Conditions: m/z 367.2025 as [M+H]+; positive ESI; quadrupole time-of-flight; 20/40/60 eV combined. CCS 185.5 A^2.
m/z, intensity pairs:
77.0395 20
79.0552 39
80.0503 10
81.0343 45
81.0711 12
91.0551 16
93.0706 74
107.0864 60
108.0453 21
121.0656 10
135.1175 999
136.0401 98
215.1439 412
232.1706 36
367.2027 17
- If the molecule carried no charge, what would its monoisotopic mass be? 366.1943
- Ion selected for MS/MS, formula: C22H27N2O3+
- Which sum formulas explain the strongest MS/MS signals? 232.1706 C15H22NO+, 215.1439 C15H19O+, 136.0401 C7H6NO2+, 135.1175 C10H15+, 107.0864 C8H11+, 93.0706 C7H9+, 81.0343 C5H5O+, 79.0552 C6H7+
- m/z 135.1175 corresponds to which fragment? C10H15+
- Fragment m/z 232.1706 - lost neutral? C7H5NO2
- Which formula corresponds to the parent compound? C22H26N2O3
- Determine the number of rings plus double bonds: 11
- Substructure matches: amide, pyridine, furan
- Proposed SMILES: O=C(Cn1ccccc1=O)N(Cc1ccco1)C12CC3CC(CC(C3)C1)C2
